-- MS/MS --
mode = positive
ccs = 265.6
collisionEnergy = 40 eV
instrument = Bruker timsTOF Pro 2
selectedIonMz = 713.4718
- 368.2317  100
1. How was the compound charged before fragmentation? [2M+Na]+
2. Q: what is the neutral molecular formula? C20H31N3O2
3. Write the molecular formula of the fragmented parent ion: C40H62N6NaO4+
4. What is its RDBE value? 7
